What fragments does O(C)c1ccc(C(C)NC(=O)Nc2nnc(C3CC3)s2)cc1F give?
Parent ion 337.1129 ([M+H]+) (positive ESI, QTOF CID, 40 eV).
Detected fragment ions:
(75.0019) 18, (83.0612) 4, (100.0219) 20, (103.0547) 6 (C8H7+), (125.0175) 9, (138.0480) 9, (142.0438) 100 (C5H8N3S+), (153.0717) 42 (C9H10FO+), (168.0232) 15 (C6H6N3OS+)
